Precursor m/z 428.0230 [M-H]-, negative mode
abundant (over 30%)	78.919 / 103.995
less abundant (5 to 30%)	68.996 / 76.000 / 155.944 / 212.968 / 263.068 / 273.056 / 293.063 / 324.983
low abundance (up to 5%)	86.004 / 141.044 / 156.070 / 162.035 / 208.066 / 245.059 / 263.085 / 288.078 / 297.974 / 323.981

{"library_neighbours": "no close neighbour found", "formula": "C17H15BrF3N3O2", "precursor_ion": "C17H14BrF3N3O2-", "fragments": "155.944 C5H3BrN-, 103.995 C3F2NO-, 78.919 Br-, 76.000 C2F2N-, 68.996 CF3-", "groups": "amide; benzene ring; pyridine; trifluoromethyl; aryl bromide", "smiles": "CN(Cc1ccc(C(=O)NCC(F)(F)F)cc1)C(=O)c1cncc(Br)c1", "instrument": "Bruker timsTOF Pro 2", "collision_energy": "60 eV", "ccs": "197.3"}
